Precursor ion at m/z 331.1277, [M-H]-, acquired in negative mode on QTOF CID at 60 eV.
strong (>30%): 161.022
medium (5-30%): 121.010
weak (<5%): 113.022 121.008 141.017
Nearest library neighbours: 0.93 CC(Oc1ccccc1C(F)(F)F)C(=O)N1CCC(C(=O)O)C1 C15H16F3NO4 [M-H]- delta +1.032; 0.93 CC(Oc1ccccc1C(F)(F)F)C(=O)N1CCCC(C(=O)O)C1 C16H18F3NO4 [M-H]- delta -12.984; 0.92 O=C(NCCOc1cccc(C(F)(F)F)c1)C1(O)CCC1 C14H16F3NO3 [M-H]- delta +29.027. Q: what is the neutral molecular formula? C15H19F3N2O3. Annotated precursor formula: C15H18F3N2O3-. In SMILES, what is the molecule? CC(Oc1ccccc1C(F)(F)F)C(=O)NCC(C)(C)C(N)=O.
